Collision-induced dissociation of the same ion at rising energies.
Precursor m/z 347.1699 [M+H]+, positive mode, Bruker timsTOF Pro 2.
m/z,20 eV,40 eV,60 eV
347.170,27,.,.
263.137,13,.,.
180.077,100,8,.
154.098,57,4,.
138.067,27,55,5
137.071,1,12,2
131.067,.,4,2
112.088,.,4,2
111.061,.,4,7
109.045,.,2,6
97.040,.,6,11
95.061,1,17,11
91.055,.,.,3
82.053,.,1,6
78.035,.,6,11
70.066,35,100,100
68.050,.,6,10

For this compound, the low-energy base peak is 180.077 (C8H10N3O2+) and the high-energy base peak is 70.066 (C4H8N+).
Formula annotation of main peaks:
263.137 C12H18F3N2O+; 180.077 C8H10N3O2+; 154.098 C7H12N3O+; 138.067 C6H8N3O+; 137.071 C7H9N2O+; 97.040 C4H5N2O+; 70.066 C4H8N+
Formula:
C15H21F3N4O2
Report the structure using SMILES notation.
Cc1nc(C2CCCN2C(=O)NC(C2CCCC2)C(F)(F)F)no1
